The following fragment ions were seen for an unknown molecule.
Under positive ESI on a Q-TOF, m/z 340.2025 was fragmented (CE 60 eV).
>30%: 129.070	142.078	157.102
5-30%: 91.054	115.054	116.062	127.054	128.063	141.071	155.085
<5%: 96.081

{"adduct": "[M+H]+", "formula": "C20H25N3O2", "groups": "imide, secondary amine, urea, benzene ring", "smiles": "O=C1NC(=O)C2(CCC(NC3CC4CCCc5cccc3c54)CC2)N1"}
